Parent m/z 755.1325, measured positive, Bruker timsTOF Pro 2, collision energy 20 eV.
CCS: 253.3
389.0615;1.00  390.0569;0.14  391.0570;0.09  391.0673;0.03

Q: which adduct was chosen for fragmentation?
[2M+Na]+
What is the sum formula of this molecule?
C16H18N2O4S2
